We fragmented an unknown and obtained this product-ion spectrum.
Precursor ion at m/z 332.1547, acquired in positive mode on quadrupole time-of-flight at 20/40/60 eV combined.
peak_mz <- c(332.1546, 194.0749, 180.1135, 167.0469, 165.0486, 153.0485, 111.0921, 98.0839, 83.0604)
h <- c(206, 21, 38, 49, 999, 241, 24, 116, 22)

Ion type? [M+H]+
What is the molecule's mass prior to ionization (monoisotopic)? 331.1467
Which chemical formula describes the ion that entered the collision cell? C16H22N5OS+
Assign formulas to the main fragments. 165.0486 C8H9N2S+; 153.0485 C7H9N2S+; 98.0839 C5H10N2+
Assignment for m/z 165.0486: C8H9N2S+
Product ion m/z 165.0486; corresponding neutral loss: C8H13N3O
Write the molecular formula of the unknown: C16H21N5OS
Equivalents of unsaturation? 9
Which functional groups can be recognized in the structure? tertiary amine, piperazine, imidazole, thiazole
Deduced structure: Cc1cn2c(CN3CCN(Cc4ccon4)CC3)c(C)nc2s1
Compound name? 1-({2,6-dimethylimidazo[2,1-b][1,3]thiazol-5-yl}methyl)-4-[(1,2-oxazol-3-yl)methyl]piperazine
